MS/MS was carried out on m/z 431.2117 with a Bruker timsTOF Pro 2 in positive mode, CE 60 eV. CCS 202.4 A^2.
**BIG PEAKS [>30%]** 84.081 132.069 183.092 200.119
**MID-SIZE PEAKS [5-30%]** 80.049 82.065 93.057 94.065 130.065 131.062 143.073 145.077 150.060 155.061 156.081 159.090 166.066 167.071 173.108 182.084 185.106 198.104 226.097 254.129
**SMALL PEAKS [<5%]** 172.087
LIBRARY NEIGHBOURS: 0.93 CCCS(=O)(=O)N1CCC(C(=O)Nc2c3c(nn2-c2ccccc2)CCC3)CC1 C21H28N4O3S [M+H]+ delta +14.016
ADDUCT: [M+H]+
CANDIDATE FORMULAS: C22H30N4O3S (+1.3 ppm), C19H37ClFO5P (-1.6 ppm), C21H34O7S (+4.4 ppm), C14H28F6N4O4 (+6.9 ppm), C17H36ClFN4OS2 (+9.6 ppm); 133 CHNOPSFCl formulas within 10 ppm
FORMULA: C22H30N4O3S
FRAGMENTS: 254.129 C15H16N3O+; 200.119 C12H14N3+; 183.092 C12H11N2+; 84.081 C5H10N+; 82.065 C5H8N+
DIAGNOSTIC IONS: 84.081 = tetrahydropyridinium (piperidine type)
SMILES: CCCCS(=O)(=O)N1CCC(C(=O)Nc2c3c(nn2-c2ccccc2)CCC3)CC1
